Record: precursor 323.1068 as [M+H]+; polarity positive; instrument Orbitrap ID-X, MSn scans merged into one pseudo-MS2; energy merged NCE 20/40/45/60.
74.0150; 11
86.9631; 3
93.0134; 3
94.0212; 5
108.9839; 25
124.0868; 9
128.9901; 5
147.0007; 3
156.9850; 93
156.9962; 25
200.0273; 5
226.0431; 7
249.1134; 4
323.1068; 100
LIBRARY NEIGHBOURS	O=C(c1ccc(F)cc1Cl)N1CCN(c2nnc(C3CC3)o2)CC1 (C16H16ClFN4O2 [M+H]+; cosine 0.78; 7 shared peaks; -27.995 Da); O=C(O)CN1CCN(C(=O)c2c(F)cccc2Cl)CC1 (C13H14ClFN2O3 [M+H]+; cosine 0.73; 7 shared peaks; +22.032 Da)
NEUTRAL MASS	322.0997
FORMULA	C15H16ClFN4O
PRECURSOR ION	C15H17ClFN4O+
SMILES	Cn1ccnc1N1CCN(C(=O)c2c(F)cccc2Cl)CC1
